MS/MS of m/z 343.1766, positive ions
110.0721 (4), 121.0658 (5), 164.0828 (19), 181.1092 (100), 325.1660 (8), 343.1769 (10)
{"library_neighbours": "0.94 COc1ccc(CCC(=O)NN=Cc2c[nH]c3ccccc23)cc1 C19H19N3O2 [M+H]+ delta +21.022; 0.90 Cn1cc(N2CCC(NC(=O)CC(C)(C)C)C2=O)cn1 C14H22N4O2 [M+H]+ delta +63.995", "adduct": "[M+H]+", "neutral_mass": "342.1692", "formula": "C18H22N4O3", "smiles": "COc1ccc(CCC(=O)NC2CCN(c3cnn(C)c3)C2=O)cc1", "instrument": "Bruker timsTOF Pro 2", "collision_energy": "20 eV", "ccs": "179.4"}
